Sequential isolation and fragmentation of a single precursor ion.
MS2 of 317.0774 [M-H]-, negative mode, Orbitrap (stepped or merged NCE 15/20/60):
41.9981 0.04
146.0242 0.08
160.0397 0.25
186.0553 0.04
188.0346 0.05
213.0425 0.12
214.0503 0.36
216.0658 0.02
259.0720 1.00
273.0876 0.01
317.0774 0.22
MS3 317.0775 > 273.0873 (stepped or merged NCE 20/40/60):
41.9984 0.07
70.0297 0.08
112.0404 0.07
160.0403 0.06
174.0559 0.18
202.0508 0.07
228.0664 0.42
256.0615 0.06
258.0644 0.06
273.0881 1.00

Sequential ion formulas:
C15H13N2O6- -(CO2)-> C14H13N2O4-
Question: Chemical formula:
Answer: C15H14N2O6
Question: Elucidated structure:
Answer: O=C(O)COc1cccc2c1CN(C1CCC(=O)NC1=O)C2=O
